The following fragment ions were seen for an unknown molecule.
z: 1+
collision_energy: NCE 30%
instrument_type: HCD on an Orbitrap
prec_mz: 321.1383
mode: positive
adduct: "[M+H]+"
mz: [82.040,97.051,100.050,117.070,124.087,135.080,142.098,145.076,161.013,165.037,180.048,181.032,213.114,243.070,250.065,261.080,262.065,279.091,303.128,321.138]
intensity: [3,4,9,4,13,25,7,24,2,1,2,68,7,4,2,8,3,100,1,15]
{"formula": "C15H20N4O2S", "groups": "sulfonamide, benzene ring", "smiles": "CC(C)n1ncnc1CNS(=O)(=O)c1ccc2c(c1)CCC2"}
